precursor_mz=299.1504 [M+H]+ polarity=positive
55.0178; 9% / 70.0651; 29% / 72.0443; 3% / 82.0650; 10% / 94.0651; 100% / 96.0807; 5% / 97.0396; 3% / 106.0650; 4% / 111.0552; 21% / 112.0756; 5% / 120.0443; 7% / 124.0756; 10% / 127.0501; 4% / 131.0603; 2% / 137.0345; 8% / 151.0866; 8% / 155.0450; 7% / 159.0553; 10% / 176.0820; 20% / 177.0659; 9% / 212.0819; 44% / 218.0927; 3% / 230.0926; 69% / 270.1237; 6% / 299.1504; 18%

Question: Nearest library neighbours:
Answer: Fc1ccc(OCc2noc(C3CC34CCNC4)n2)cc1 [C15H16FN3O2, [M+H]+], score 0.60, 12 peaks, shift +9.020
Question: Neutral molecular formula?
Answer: C16H18N4O2
Question: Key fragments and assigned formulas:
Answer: 230.0926 C12H12N3O2+; 212.0819 C12H10N3O+; 111.0552 C5H7N2O+; 94.0651 C6H8N+; 70.0651 C4H8N+
Question: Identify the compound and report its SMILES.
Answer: O=C(Cc1noc(C2CC23CCNC3)n1)Nc1ccccc1
Question: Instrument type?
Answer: Orbitrap ID-X
Question: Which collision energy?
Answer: NCE 30
